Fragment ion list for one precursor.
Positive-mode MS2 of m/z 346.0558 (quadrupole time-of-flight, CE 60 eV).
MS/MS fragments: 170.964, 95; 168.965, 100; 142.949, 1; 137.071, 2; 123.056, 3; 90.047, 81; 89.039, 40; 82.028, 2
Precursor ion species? [M+H]+. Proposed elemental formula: C16H16BrN3O. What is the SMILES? N#CCCCOc1cccnc1NCc1ccc(Br)cc1. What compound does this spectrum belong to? 4-[(2-{[(4-bromophenyl)methyl]amino}pyridin-3-yl)oxy]butanenitrile.
